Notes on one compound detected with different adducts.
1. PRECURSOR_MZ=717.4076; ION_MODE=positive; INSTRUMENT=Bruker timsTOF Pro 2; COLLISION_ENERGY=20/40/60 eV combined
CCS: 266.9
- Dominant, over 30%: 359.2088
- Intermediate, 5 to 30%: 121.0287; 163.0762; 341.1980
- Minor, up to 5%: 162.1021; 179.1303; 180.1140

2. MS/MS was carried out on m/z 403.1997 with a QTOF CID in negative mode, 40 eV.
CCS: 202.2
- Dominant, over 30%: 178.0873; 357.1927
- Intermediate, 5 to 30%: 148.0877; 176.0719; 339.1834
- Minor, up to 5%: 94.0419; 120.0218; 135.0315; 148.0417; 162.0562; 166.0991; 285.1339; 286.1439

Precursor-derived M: 358.2002 from 717.4076 as [2M+H]+, 358.2015 from 403.1997 as [M+HCOO]-.
Best-fit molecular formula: C19H26N4O3
Product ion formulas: from the [M+HCOO]- precursor, 357.1927 C19H25N4O3-; 339.1834 C19H23N4O2-; 178.0873 C10H12NO2-; 176.0719 C10H10NO2-; 148.0877 C8H10N3-
Annotation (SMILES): CC(C)Oc1ccc(C(=O)NCC2CC(c3nncn3C)CC2O)cc1
